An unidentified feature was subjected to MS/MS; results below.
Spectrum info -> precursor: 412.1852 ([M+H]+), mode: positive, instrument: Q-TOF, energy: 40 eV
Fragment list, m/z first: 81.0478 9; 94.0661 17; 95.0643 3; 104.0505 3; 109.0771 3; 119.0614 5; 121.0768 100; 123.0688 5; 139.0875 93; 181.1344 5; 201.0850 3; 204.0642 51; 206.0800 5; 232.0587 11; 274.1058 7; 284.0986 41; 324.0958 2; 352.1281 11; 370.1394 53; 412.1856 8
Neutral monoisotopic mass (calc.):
411.1770
Annotated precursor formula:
C20H25F3N3O3+
Identify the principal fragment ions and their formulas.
370.1394 C17H19F3N3O3+; 352.1281 C17H17F3N3O2+; 274.1058 C13H15F3NO2+; 232.0587 C10H9F3NO2+; 204.0642 C9H9F3NO+
Looking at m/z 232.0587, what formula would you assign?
C10H9F3NO2+
Neutral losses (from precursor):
C3H6 (propene) to 370.1394
Assigned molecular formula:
C20H24F3N3O3
Functional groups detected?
amide, benzene ring, pyrazole, trifluoromethyl
Translate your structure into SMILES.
Cc1cc(NC(=O)C2CCOC2c2cnn(C(C)C)c2)ccc1OCC(F)(F)F
Name:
(2S,3S)-N-[3-methyl-4-(2,2,2-trifluoroethoxy)phenyl]-2-[1-(propan-2-yl)-1H-pyrazol-4-yl]oxolane-3-carboxamide
